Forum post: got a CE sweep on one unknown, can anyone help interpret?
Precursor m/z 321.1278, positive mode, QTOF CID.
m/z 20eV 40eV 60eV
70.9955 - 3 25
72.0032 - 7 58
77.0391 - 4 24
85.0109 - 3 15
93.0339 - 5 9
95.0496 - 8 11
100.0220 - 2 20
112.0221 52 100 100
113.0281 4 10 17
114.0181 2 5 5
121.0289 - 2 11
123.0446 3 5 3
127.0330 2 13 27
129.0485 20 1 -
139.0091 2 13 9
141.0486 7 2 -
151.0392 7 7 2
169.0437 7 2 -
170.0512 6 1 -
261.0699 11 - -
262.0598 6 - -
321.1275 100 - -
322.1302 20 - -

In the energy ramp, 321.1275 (C16H21N2O3S+) starts as the base peak and 112.0221 (C5H6NS+) ends as it.
adduct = [M+H]+
fragments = 261.0699 C13H13N2O2S+, 139.0091 C6H5NOS+, 129.0485 C5H9N2S+, 127.0330 C5H7N2S+, 121.0289 C7H5O2+, 112.0221 C5H6NS+, 100.0220 C4H6NS+, 95.0496 C6H7O+
formula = C16H20N2O3S
smiles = CCCOc1ccccc1OCC(=O)NCc1nc(C)cs1
